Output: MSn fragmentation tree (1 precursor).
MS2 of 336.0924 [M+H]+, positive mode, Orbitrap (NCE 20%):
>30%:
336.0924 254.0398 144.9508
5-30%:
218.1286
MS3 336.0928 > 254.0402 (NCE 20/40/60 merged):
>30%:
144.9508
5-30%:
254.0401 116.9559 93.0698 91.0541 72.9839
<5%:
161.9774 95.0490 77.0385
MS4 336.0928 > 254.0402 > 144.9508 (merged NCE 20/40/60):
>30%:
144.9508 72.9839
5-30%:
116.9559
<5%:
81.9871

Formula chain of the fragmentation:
C16H19ClN3OS+ -(C4H6N2)-> C12H13ClNOS+ -(C7H11N)-> C5H2ClOS+
Composition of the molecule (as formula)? C16H18ClN3OS. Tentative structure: Cc1cnn(C2CC3CCC(C2)N3C(=O)c2ccc(Cl)s2)c1.
